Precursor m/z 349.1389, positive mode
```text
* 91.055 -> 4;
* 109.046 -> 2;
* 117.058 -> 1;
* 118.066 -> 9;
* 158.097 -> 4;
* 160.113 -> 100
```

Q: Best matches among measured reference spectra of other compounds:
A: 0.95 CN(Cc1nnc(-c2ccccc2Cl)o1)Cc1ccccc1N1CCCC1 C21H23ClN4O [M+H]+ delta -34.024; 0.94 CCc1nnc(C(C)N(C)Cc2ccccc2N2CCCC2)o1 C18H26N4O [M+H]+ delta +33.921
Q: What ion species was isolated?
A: [M+H]+
Q: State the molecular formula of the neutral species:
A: C18H21FN2O2S
Q: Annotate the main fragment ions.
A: 158.097 C11H12N+, 118.066 C8H8N+
Q: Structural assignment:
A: O=S(=O)(Cc1cccc(F)c1)NCc1ccccc1N1CCCC1
Q: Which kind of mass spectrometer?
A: Bruker timsTOF Pro 2
Q: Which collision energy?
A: 40 eV
Q: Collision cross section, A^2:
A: 176.8
